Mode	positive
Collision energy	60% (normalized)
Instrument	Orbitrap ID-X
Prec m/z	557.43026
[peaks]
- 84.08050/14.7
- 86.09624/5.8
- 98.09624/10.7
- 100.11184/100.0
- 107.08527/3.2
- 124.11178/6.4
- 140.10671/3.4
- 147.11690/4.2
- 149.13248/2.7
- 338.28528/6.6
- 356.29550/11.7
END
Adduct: [M]+
Formula: C34H57N2O4+
Smiles: [N+]1(C)(C2CC3C4CCC5CC(OC(C)=O)C(N6CCCCC6)CC5(C)C4CCC3(C)C2OC(C)=O)CCCCC1
Name: Vecuronium
